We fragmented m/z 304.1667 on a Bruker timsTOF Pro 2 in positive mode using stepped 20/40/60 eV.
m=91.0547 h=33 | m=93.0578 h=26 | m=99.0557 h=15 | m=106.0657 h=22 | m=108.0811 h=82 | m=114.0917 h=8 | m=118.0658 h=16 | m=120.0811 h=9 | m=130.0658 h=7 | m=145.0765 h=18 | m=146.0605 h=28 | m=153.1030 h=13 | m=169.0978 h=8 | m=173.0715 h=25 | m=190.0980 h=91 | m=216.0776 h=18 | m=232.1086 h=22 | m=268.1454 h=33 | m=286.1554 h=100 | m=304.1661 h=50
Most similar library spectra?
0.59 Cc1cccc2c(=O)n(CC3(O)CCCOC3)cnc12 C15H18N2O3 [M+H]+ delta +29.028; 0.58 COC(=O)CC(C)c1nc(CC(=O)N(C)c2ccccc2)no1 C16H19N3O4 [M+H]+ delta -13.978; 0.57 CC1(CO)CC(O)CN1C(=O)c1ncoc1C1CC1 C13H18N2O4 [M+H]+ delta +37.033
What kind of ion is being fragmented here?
[M+H]+
Formulas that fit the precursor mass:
C16H21N3O3 (+3.7 ppm), C10H23F2N3O5 (-3.8 ppm), C10H22N7O2P (+7.1 ppm); 22 CHNOPSFCl formulas within 10 ppm
Composition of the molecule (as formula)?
C16H21N3O3
Structural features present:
amide, alcohol, benzene ring
Annotation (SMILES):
Cc1ccc(NC(=O)Cc2noc(CC(O)C(C)C)n2)cc1
